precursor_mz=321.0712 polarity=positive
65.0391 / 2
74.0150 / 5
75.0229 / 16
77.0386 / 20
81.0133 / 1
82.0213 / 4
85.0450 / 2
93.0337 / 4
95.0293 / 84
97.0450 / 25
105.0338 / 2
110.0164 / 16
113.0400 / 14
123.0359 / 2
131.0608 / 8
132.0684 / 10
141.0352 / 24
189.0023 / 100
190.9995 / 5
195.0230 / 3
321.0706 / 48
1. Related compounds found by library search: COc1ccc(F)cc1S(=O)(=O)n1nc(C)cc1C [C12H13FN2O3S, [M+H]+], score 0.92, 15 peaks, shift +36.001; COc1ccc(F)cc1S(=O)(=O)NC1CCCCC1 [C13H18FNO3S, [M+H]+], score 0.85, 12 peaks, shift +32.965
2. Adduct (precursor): [M+H]+
3. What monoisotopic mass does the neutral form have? 320.0631
4. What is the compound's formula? C15H13FN2O3S
5. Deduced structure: COc1cc(F)ccc1S(=O)(=O)n1c(C)nc2ccccc21
6. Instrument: Bruker timsTOF Pro 2
7. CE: 20/40/60 eV combined
8. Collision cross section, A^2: 161.6
